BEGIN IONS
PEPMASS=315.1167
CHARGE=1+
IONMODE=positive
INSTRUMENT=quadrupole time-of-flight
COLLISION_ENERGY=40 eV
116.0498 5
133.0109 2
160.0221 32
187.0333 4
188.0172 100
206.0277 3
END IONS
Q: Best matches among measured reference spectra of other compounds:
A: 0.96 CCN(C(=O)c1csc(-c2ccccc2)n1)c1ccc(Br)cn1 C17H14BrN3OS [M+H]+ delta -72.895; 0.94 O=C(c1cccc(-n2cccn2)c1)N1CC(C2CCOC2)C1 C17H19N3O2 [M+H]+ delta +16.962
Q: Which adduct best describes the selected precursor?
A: [M+H]+
Q: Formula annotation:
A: C17H18N2O2S
Q: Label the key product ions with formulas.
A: 188.0172 C10H6NOS+, 187.0333 C10H7N2S+, 160.0221 C9H6NS+
Q: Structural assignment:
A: O=C(c1csc(-c2ccccc2)n1)N1CCOC2CCCC21
